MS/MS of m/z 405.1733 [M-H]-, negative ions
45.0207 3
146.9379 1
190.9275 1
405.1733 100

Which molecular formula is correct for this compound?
C23H23FN4O2
Write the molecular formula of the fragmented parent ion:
C23H22FN4O2-
Annotated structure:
O=C(Nc1c(C(=O)N2CCCCCC2)cnn1-c1ccccc1)c1cccc(F)c1
MS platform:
Orbitrap ID-X
CE:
20% (normalized)
